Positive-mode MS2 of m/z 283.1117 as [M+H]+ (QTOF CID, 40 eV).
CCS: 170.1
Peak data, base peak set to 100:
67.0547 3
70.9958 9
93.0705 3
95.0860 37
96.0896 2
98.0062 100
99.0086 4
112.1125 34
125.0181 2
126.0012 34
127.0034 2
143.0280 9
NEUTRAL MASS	282.1038
FRAGMENTS	143.0280 C5H7N2OS+, 126.0012 C5H4NOS+, 112.1125 C7H14N+, 98.0062 C4H4NS+, 95.0860 C7H11+
FORMULA	C13H18N2O3S
RDBE	6
SMILES	O=C(Cc1cscn1)NC(C(=O)O)C1CCCCC1
NAME	2-cyclohexyl-2-[2-(1,3-thiazol-4-yl)acetamido]acetic acid
